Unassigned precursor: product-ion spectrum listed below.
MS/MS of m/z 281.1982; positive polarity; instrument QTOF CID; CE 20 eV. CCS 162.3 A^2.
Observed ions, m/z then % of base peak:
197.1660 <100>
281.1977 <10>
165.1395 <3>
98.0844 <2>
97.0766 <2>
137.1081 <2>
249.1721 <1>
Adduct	[M+H]+
Formula	C14H24N4O2
Groups	methoxy; tertiary amine; piperazine
Name	4-[(1-methoxycyclobutyl)methyl]-1-methyl-2-(3-methyl-1,2,4-oxadiazol-5-yl)piperazine
Smiles	COC1(CN2CCN(C)C(c3nc(C)no3)C2)CCC1
